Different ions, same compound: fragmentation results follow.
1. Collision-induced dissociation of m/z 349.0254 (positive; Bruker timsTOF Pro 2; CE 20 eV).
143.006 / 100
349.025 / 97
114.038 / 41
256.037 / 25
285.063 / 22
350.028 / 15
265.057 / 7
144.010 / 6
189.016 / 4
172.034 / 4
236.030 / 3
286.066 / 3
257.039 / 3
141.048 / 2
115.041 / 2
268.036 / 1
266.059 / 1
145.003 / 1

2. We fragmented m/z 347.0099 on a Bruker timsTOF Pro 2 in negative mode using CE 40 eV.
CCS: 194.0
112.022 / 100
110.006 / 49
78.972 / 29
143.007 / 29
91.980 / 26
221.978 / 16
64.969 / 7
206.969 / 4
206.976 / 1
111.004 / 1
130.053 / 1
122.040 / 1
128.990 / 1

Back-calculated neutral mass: 348.0181 from 349.0254 as [M+H]+, 348.0172 from 347.0099 as [M-H]-.
Q: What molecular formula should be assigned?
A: C13H14ClFN2O2S2
Q: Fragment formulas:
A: from the [M+H]+ precursor, 143.006 C7H5ClF+; 114.038 C5H8NS+
Q: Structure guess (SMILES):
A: Clc1cc(CS(=O)(=O)NCCc2ncc(C)s2)ccc1F
